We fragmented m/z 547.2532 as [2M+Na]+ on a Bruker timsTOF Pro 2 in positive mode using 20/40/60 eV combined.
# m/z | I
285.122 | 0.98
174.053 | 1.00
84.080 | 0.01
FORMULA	C14H18N2O3
PRECURSOR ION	C28H36N4NaO6+
FRAGMENTS	285.122 C14H18N2NaO3+
SMILES	CCc1ccnc(C(=O)N(C2CC2)C(C)C(=O)O)c1
